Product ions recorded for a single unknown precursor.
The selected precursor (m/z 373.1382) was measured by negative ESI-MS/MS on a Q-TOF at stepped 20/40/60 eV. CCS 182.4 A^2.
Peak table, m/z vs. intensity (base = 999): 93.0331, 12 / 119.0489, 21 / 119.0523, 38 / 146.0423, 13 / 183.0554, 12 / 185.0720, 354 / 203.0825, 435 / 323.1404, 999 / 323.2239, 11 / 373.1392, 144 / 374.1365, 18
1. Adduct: [M-H]-
2. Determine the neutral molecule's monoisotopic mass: 374.1442
3. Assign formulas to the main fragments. 323.1404 C19H19N2O3-, 203.0825 C11H11N2O2-, 185.0720 C11H9N2O-
4. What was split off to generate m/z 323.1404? CF2
5. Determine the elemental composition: C20H20F2N2O3
6. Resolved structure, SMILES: CC(NC(=O)c1ccccc1N1CCCC1=O)c1ccccc1OC(F)F
